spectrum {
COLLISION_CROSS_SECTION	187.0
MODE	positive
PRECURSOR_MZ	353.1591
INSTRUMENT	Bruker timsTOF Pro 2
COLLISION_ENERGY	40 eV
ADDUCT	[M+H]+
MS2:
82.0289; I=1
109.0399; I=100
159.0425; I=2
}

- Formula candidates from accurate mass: C18H24O7 (-1.1 ppm), C17H19F3N4O (+2.1 ppm), C17H25ClN4S (+8.5 ppm); 59 CHNOPSFCl formulas within 10 ppm
- From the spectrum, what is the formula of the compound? C17H19F3N4O
- Report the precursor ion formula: C17H20F3N4O+
- Resolved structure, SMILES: c1(C(=O)N2CCN(Cc3ccc(C(F)(F)F)cc3)CC2)cnn(C)c1
- What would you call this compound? 1-(1-methyl-1H-pyrazole-4-carbonyl)-4-{[4-(trifluoromethyl)phenyl]methyl}piperazine
